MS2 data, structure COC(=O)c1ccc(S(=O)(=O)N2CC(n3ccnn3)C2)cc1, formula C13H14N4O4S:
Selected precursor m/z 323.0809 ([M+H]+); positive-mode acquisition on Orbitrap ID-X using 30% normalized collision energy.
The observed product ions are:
# Ion m/z,I(rel),ion
69.0445,2.7,
95.0602,3.7,C5H7N2+
103.0178,3.2,C7H3O+
135.0440,9.4,C8H7O2+
153.0544,26.9,
163.0500,100.0,
183.0108,2.8,C8H7O3S+
199.0057,85.6,C8H7O4S+
254.0479,11.5,C11H12NO4S+
309.0649,4.9,C12H13N4O4S+
